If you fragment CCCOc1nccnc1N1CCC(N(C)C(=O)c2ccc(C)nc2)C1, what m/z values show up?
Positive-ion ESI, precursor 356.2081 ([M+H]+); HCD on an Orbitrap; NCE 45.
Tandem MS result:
peak_mz,rel_int %
92.0495,6
110.0601,8
120.0444,100
122.0600,3
124.0505,7
133.0760,6
135.0553,3
147.0553,4
164.0819,47
166.0976,5
203.1181,4
206.1289,8
